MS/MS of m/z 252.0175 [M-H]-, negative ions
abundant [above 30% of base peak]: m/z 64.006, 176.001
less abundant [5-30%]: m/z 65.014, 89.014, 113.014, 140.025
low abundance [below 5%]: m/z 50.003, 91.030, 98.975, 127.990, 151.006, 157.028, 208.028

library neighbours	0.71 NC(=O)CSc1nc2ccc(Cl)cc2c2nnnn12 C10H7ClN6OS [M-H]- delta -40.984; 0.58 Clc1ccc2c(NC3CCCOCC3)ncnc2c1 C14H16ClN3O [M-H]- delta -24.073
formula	C10H8ClN3O3
fragments	176.001 C8H3ClN3-, 157.028 C8H3N3O-, 140.025 C8H2N3-, 65.014 C3HN2-, 64.006 C3N2-
smiles	COc1cc(C(=O)O)n(-c2ncccc2Cl)n1
instrument	Orbitrap ID-X
collision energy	NCE 15/20/60 merged
